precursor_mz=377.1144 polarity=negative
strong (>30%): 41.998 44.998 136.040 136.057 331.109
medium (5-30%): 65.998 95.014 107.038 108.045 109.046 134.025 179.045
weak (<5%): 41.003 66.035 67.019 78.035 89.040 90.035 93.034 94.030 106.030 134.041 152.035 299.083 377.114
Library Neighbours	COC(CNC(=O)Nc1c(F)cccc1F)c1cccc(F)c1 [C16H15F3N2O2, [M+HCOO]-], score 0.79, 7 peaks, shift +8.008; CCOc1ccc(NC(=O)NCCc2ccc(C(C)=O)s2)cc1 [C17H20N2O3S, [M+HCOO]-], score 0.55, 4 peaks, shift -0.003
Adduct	[M+HCOO]-
Candidate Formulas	C11H18FN6O3P (0.0 ppm), C12H26ClO6P (+1.9 ppm), C17H20ClF3O (+2.2 ppm), C17H17FN2O4 (-3.1 ppm), C8H19F2N6O4P (-3.5 ppm); 37 CHNOPSFCl formulas within 5 ppm
Formula	C17H17FN2O4
Rdbe	10
Groups	methoxy, urea, benzene ring, aryl fluoride
Smiles	COC(CNC(=O)Nc1ccc2c(c1)OCO2)c1cccc(F)c1
Instrument	Orbitrap ID-X, MSn scans merged into one pseudo-MS2
Collision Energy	stepped or merged NCE 15/20/40/60
